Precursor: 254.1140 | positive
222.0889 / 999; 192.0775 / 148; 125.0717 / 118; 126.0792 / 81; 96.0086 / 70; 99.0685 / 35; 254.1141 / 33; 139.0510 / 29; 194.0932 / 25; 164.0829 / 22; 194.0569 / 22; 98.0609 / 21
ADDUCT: [M+H]+
FORMULA: C11H15N3O4
PRECURSOR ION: C11H16N3O4+
FRAGMENTS: 222.0889 C10H12N3O3+, 192.0775 C9H10N3O2+, 125.0717 C6H9N2O+
SMILES: COCCN1CCN(C(=O)c2ccon2)CC1=O
INSTRUMENT: Bruker timsTOF Pro 2
COLLISION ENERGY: 20/40/60 eV combined
CCS: 154.3
